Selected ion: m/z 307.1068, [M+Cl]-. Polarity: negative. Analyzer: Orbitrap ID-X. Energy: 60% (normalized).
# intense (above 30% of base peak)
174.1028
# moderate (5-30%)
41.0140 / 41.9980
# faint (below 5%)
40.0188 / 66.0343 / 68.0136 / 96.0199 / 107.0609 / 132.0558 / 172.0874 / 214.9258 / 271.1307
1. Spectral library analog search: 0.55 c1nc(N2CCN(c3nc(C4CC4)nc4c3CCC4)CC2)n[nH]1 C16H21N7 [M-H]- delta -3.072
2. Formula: C13H16N6O
3. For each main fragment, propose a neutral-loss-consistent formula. 174.1028 C10H12N3-, 41.9980 CNO-
4. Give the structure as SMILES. n1c(C2CC2)nc2c(c1NCc1n[nH]c(=O)[nH]1)CCC2
